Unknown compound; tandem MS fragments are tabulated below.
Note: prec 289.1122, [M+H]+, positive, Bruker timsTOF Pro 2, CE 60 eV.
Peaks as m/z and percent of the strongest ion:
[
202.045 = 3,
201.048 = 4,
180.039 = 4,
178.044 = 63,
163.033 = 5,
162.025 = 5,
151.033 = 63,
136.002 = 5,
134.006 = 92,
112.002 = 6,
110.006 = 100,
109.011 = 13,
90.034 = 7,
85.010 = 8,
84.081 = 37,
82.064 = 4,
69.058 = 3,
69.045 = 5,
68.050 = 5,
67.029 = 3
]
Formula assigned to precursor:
C14H17N4OS+
m/z 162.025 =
C8H6N2S+
Loss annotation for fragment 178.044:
C6H9NO
Molecular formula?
C14H16N4OS
Q: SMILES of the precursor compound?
CC1CCNC(=O)C1Nc1cc(-c2cccs2)ncn1
